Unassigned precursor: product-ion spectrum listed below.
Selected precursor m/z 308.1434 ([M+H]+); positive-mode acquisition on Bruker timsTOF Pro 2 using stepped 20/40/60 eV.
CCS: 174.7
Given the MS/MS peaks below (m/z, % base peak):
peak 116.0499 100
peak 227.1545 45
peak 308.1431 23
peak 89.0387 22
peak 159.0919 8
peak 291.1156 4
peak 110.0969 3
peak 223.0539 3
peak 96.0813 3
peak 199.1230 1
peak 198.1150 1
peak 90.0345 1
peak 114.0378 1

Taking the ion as [M+H]+, the neutral mass is 308.1434 - 1.0073 = 307.1361 Da.
30 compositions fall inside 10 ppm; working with C15H21N3O2S (+2.2 ppm; RDBE 7).
Assigned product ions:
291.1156 C15H19N2O2S+, loss of ammonia (H3N)
116.0499 C8H6N+, loss of C7H16N2O2S
110.0969 C7H12N+, loss of C8H10N2O2S
89.0387 C7H5+, loss of C8H17N3O2S
Answer: C15H21N3O2S, CC(N)C1CCCN(S(=O)(=O)Cc2cccc(C#N)c2)C1
